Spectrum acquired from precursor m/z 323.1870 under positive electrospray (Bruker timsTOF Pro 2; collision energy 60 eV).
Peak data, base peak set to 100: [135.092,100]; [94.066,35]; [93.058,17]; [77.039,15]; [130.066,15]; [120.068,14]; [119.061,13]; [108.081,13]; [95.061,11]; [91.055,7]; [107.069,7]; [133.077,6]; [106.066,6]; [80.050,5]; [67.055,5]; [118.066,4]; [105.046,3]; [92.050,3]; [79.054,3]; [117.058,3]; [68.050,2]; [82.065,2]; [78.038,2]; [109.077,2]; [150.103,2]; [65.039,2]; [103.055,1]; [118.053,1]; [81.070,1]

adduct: [M+H]+
formula: C19H22N4O
smiles: Cn1ncc2c1CCCC2NC(=O)CCc1c[nH]c2ccccc12
